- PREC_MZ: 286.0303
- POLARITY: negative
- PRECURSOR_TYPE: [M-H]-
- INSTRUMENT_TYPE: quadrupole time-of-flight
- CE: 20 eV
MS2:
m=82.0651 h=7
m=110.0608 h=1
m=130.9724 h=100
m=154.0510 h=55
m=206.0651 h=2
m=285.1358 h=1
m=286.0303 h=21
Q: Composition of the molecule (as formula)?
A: C12H14ClNO3S
Q: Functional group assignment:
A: carboxylic acid; amide; thiophene; aryl chloride
Q: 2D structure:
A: Cc1csc(C(=O)N(C2CC2)C(C)C(=O)O)c1Cl
Q: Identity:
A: 2-[1-(3-chloro-4-methylthiophen-2-yl)-N-cyclopropylformamido]propanoic acid
